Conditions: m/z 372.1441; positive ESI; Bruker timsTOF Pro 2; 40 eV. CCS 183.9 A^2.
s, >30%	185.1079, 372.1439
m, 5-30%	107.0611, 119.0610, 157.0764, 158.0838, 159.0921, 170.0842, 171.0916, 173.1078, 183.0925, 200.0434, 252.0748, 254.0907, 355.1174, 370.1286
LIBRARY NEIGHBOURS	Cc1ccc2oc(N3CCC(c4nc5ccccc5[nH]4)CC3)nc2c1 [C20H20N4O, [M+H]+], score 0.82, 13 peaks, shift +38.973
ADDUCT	[M+H]+
FORMULA	C19H16F3N5
FRAGMENTS	254.0907 C12H11F3N3+; 252.0748 C12H9F3N3+; 200.0434 C8H5F3N3+; 185.1079 C12H13N2+; 173.1078 C11H13N2+; 159.0921 C10H11N2+; 157.0764 C10H9N2+; 119.0610 C7H7N2+
SMILES	N#Cc1ccc(C(F)(F)F)nc1N1CCC(c2nc3ccccc3[nH]2)CC1
